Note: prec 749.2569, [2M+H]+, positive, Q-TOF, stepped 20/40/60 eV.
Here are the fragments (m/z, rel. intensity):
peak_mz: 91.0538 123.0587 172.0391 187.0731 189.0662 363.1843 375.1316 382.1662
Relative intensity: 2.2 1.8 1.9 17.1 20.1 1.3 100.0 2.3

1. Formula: C20H17F3N2O2
2. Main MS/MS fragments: 375.1316 C20H18F3N2O2+; 189.0662 C10H9N2O2+; 187.0731 C10H10F3+
3. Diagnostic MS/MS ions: 91.0538 = benzyl/tropylium
4. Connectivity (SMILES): c12ccccc1c(=O)[nH]cc2C(=O)NC(CC(F)(F)F)c1ccc(C)cc1
